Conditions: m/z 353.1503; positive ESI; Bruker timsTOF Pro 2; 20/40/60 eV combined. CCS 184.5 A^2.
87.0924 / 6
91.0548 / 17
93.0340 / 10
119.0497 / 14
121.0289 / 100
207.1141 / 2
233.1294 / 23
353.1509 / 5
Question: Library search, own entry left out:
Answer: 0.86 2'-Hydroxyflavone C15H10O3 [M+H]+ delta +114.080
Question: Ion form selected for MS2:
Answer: [M+H]+
Question: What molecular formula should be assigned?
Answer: C20H20N2O4
Question: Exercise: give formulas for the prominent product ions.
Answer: 233.1294 C13H17N2O2+; 121.0289 C7H5O2+; 119.0497 C8H7O+; 93.0340 C6H5O+; 91.0548 C7H7+
Question: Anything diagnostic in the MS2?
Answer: 91.0548 = benzyl/tropylium
Question: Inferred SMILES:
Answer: O=C(c1ccc(O)cc1)N1CCN(C(=O)C2COc3ccccc32)CC1
